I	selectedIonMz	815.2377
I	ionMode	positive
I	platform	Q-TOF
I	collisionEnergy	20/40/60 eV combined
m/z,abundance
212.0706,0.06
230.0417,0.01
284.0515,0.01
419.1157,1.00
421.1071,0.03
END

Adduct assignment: [2M+Na]+. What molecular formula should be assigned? C20H20N4O3S. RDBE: 13. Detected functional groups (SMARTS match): amide; benzene ring; thiazole. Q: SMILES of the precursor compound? O=C(C)Nc1ccc2nc(NC(=O)CCNC(=O)Cc3ccccc3)sc2c1.
